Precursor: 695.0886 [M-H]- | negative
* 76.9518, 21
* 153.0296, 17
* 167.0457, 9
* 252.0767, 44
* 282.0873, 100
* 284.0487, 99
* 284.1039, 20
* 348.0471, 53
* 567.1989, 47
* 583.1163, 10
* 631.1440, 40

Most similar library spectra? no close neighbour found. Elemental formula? C30H28N6O6S4. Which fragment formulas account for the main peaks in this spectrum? 631.1440 C30H27N6O6S2-, 567.1989 C30H27N6O6-, 284.1039 C15H14N3O3-, 167.0457 C7H7N2O3-, 76.9518 CHS2-. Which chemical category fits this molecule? Organoheterocyclic compounds / Indoles and derivatives. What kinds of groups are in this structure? lactam, alcohol, aniline nitrogen, benzene ring, piperazine, pyrrolidine. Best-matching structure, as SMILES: CN1C(=O)C23CC4(C56CC78SSC(CO)(C(=O)N7C5Nc5ccccc56)N(C)C8=O)c5ccccc5NC4N2C(=O)C1(CO)SS3. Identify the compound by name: Chaetocin. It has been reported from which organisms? Chaetomium virescens, Chaetomium minutum. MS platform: Orbitrap ID-X. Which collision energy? NCE 15.
